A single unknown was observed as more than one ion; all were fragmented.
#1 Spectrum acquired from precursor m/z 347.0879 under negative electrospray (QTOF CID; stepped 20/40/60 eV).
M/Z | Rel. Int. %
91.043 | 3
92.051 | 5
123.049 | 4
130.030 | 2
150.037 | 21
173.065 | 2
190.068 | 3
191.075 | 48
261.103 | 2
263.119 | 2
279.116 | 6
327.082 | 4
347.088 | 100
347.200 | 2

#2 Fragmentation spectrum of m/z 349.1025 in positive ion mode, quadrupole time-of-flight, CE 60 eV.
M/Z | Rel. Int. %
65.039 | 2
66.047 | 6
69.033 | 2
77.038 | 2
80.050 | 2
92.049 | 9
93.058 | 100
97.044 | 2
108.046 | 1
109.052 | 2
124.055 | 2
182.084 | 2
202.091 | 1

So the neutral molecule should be 348.0952 from 347.0879 as [M-H]-; 348.0952 from 349.1025 as [M+H]+.
Which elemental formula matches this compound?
C17H17FN2O3S
Annotated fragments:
from the [M+H]+ precursor, 93.058 C6H7N+; 92.049 C6H6N+
Assigned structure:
O=S(=O)(Nc1ccccc1)c1cc(NC(=O)C2CC2)c(C)cc1F
